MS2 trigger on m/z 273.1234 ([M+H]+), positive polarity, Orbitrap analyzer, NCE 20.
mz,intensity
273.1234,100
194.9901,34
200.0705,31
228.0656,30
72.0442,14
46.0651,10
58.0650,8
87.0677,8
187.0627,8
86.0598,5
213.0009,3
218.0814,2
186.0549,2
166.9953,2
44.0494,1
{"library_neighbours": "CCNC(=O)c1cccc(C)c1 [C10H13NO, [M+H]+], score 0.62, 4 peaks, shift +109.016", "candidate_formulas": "C15H16N2O3 (+0.1 ppm), C8H22ClN4O2P (-2.8 ppm), C11H20F3O2P (+3.0 ppm), C10H16F4N2O2 (+4.9 ppm); 14 CHNOPSFCl formulas within 5 ppm", "formula": "C15H16N2O3", "smiles": "CN(C)C(=O)COc1ccc(Oc2ccccn2)cc1"}
